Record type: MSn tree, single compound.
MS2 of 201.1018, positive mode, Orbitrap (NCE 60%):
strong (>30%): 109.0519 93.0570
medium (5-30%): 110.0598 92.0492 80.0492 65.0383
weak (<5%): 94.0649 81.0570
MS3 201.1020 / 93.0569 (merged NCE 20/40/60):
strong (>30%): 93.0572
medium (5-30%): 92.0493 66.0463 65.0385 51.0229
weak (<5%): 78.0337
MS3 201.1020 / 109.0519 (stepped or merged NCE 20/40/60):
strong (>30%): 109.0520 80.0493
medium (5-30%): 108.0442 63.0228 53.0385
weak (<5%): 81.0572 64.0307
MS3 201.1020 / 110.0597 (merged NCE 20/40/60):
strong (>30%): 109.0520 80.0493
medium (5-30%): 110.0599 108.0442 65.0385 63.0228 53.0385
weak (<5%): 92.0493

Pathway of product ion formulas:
C12H13N2O+, minus C6H6NO gives C6H7N+
C12H13N2O+, minus C6H6N gives C6H7NO+
C12H13N2O+, minus C6H5N gives C6H8NO+
Determine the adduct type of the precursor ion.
[M+H]+
What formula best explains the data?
C12H12N2O
What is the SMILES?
Oc1ccccc1NCc1ccccn1
